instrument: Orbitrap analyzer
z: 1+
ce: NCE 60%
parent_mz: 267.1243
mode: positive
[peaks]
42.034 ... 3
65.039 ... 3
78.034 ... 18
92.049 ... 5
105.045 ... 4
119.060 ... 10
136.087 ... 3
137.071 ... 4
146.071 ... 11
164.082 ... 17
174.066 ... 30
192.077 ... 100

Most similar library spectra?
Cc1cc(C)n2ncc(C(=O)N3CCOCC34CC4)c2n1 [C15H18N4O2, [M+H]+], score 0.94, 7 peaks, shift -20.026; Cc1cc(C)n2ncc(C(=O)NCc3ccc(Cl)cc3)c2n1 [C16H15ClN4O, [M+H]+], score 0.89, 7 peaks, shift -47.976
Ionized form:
[M+H]+
What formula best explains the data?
C15H14N4O
Which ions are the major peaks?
174.066 C9H8N3O+; 146.071 C8H8N3+; 92.049 C6H6N+
The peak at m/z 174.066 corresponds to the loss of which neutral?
C6H7N
Compound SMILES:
Cc1cc(C)n2ncc(C(=O)Nc3ccccc3)c2n1
